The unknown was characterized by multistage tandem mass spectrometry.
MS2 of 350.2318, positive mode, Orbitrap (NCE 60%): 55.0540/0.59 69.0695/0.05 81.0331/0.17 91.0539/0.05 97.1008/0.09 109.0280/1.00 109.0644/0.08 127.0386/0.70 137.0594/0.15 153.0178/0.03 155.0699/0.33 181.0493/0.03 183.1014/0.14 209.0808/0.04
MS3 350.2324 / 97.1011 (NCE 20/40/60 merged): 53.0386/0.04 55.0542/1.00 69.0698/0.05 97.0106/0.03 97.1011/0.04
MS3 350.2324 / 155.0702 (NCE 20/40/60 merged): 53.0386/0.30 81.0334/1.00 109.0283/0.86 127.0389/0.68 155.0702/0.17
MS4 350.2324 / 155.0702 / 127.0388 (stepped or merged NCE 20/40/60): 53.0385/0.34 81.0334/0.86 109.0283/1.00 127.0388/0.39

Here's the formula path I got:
C20H32NO4+, minus C13H19NO4 gives C7H13+
Which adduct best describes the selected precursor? [M+H]+. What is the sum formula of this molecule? C20H31NO4. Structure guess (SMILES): CCOc1cc(C(=O)NC2CCCCC2C)cc(OCC)c1OCC. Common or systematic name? 3,4,5-triethoxy-N-(2-methylcyclohexyl)benzamide.
